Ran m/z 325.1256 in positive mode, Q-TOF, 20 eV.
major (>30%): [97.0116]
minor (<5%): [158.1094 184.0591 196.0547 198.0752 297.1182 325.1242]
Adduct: [M+H]+
Candidate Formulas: C7H19F3N6O3S (-2.5 ppm), C13H17FN6OS (+4.5 ppm), C20H17FO3 (+6.6 ppm); 57 CHNOPSFCl formulas within 10 ppm
Formula: C13H17FN6OS
Smiles: C(c1cccs1)N1CC(F)CC1CNC(=O)Cn1cnnn1
Name: N-{[(2S,4S)-4-fluoro-1-[(thiophen-2-yl)methyl]pyrrolidin-2-yl]methyl}-2-(1H-1,2,3,4-tetrazol-1-yl)acetamide
